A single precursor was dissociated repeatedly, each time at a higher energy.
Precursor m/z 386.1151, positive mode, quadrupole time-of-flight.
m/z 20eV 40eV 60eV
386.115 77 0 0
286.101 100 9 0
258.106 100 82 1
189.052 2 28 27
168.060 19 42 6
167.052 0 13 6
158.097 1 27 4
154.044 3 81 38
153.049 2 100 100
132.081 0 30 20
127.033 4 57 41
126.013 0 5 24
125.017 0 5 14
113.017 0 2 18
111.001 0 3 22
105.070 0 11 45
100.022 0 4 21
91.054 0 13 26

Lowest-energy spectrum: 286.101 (C15H16N3OS+) on top. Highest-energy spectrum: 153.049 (C7H9N2S+) on top.
PRECURSOR_TYPE: [M+H]+. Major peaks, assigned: 286.101 C15H16N3OS+; 258.106 C14H16N3S+; 189.052 C9H8F3O+; 168.060 C7H10N3S+; 153.049 C7H9N2S+; 127.033 C5H7N2S+; 125.017 C5H5N2S+; 113.017 C4H5N2S+. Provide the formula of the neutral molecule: C17H18F3N3O2S. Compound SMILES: O=C(C(OCC(F)(F)F)c1ccccc1)N1CCN(c2nccs2)CC1.
